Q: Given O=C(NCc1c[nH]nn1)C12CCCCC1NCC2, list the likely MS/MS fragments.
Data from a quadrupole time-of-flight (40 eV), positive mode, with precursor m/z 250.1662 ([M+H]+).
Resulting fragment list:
124.1131 / 100 C8H14N+; 95.0866 / 10 C7H11+; 122.0976 / 5 C8H12N+; 79.0557 / 3 C6H7+; 82.0665 / 3 C5H8N+
CCS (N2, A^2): 160.7
